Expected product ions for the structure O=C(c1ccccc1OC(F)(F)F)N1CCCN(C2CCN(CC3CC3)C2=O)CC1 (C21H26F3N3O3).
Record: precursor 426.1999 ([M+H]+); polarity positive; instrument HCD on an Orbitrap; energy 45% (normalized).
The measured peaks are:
mz,intensity,formula
55.054,11,C4H7+
84.081,47,C5H10N+
174.091,10,C11H12NO+
189.016,100,C8H4F3O2+
246.073,61,C11H11F3NO2+
258.073,24,C12H11F3NO2+
272.089,8,C13H13F3NO2+
315.131,51,C15H18F3N2O2+
